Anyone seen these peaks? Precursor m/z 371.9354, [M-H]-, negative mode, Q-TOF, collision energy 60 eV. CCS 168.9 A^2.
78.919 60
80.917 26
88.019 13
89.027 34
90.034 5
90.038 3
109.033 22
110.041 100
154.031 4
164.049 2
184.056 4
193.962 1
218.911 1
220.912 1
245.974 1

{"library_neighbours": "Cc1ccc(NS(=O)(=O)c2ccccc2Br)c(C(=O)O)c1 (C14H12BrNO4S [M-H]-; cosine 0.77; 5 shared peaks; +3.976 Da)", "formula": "C13H9BrFNO4S", "diagnostic_ions": "78.919 = bromide", "groups": "carboxylic acid; aniline nitrogen; sulfonamide; benzene ring; aryl fluoride; aryl bromide", "smiles": "O=C(O)c1ccc(NS(=O)(=O)c2cccc(Br)c2)cc1F", "name": "4-(3-bromobenzenesulfonamido)-2-fluorobenzoic acid"}
